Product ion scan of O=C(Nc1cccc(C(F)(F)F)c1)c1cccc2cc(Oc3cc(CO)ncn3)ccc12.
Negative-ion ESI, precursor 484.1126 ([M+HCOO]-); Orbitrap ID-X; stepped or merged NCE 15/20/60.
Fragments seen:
(95.0247, 6) = C4H3N2O- | (125.0352, 15) = C5H5N2O2- | (143.0498, 65) = C10H7O- | (160.0375, 3) | (186.0166, 8) |
(221.0713, 5) = C14H9N2O- | (330.0734, 8) | (438.1053, 100) = C23H15F3N3O3-
